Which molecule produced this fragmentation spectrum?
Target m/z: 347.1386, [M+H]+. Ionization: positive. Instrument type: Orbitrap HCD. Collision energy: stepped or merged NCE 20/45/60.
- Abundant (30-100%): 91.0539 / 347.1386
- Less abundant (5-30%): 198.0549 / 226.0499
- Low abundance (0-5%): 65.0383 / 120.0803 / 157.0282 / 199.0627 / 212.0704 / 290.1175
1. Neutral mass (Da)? 346.1317
2. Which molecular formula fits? C21H18N2O3
3. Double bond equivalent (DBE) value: 14
4. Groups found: amide; benzene ring
5. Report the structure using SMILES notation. c1(=O)oc2ccccc2c2c1cc(C(=O)N(C)Cc1ccccc1)n2C
6. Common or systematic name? N-BENZYL-N,1-DIMETHYL-4-OXO-1H,4H-CHROMENO[4,3-B]PYRROLE-2-CARBOXAMIDE
